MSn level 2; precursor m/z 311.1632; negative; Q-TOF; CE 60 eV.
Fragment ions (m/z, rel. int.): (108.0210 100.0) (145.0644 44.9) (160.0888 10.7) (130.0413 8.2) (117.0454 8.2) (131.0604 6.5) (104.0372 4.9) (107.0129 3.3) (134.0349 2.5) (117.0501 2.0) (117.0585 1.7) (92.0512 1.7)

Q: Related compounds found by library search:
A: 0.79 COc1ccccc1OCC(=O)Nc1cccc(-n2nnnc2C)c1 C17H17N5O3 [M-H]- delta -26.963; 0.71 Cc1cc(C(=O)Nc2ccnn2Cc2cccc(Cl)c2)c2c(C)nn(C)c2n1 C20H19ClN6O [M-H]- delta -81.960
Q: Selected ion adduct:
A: [M-H]-
Q: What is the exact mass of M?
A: 312.1699
Q: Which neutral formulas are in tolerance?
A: C13H29FN2OS2 (-0.2 ppm), C14H29ClO5 (+0.4 ppm), C16H20N6O (+2.0 ppm), C16H28N2S2 (+3.5 ppm); 31 CHNOPSFCl formulas within 10 ppm
Q: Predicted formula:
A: C16H20N6O
Q: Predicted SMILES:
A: Cc1cc(C(=O)Nc2ccnn2C(C)C)c2c(C)nn(C)c2n1
